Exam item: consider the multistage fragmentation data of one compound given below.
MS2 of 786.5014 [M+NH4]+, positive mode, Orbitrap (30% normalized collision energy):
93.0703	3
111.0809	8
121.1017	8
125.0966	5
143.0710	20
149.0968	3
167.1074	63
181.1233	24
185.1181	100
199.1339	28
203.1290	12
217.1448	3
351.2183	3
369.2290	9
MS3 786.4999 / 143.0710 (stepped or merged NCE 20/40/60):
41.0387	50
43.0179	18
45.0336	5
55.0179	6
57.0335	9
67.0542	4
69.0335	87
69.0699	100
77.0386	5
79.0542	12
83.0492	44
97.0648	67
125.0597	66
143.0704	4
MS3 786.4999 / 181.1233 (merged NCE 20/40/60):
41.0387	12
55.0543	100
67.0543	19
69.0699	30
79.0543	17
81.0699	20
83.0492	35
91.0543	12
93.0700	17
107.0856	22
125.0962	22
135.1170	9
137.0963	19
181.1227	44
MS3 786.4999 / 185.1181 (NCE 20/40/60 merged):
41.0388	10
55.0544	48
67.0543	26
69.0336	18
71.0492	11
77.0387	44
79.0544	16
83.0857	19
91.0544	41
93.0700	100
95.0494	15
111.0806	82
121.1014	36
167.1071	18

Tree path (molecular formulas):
C41H72NO13+, minus C34H61NO10 gives C7H11O3+
C41H72NO13+, minus C30H55NO11 gives C11H17O2+
C41H72NO13+, minus C31H55NO10 gives C10H17O3+
{"formula": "C41H68O13", "class": "Tetracarboxylic acids and derivatives", "smiles": "CCC(O)CC1CCC(C(C)C(=O)OC(C)CC2CCC(C(C)C(=O)OC(C)CC3CCC(C(C)C(=O)OC(C)CC4CCC(C(C)C(=O)O)O4)O3)O2)O1"}
